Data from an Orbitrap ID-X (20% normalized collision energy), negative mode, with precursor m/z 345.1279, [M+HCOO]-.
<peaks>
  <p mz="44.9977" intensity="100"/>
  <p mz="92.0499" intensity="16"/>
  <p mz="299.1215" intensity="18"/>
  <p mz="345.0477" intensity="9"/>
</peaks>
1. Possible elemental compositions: C11H19F3N2O4 (0.0 ppm), C17H20N2OS (+0.2 ppm), C16H22ClFO2 (+1.5 ppm), C14H18F2N2O3 (+3.8 ppm), C11H23Cl2FN4 (+4.4 ppm); 15 CHNOPSFCl formulas within 5 ppm
2. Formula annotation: C17H20N2OS
3. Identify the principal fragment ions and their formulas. 299.1215 C17H19N2OS-, 92.0499 C6H6N-
4. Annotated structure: O=C(NCC1(c2cccs2)CCCC1)Nc1ccccc1
